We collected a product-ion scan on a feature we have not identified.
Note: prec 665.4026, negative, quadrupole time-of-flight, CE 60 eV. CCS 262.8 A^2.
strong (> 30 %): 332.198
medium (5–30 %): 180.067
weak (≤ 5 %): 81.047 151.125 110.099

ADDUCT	[2M-H]-
FORMULA	C18H27N3O3
SMILES	CCC(CC)n1nc(C)cc1C(=O)NC1CC2CCC1(C(=O)O)C2
